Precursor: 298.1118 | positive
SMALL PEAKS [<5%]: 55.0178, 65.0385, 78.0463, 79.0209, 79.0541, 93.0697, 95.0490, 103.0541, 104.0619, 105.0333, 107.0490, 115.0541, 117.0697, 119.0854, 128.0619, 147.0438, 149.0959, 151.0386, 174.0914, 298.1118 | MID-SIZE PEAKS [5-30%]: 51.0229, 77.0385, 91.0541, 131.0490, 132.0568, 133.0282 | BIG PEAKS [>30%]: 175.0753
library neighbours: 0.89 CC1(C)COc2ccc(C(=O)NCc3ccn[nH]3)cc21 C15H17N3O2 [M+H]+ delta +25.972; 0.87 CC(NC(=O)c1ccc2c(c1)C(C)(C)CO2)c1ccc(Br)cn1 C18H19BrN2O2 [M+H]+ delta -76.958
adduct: [M+H]+
neutral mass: 297.1035
formula: C14H19NO4S
fragments: 175.0753 C11H11O2+, 131.0490 C9H7O+, 91.0541 C7H7+
diagnostic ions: 77.0385 = phenyl
smiles: CC(C)S(=O)(=O)NC(=O)c1ccc2c(c1)C(C)(C)CO2
instrument: Orbitrap ID-X, MSn scans merged into one pseudo-MS2
collision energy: merged NCE 20/30/40/60
